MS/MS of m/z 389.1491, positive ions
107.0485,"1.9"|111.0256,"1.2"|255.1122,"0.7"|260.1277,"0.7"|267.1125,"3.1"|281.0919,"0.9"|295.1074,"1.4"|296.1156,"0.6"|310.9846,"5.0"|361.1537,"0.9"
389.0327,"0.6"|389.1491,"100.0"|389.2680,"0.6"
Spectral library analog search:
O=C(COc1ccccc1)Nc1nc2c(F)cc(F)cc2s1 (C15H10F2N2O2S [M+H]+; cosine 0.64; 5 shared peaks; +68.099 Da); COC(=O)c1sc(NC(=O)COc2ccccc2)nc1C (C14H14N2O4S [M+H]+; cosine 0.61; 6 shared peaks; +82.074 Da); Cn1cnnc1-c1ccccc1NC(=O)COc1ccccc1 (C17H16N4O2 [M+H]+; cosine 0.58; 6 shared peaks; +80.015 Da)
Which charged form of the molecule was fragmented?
[M+H]+
So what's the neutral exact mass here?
388.1423
Write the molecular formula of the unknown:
C23H20N2O4
Best-matching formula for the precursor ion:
C23H21N2O4+
Q: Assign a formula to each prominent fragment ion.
267.1125 C16H15N2O2+
Q: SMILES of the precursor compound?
COc1ccc2oc(-c3cccc(NC(=O)COc4ccccc4)c3C)nc2c1
Which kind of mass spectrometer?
Orbitrap ID-X
Energy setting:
NCE 20%
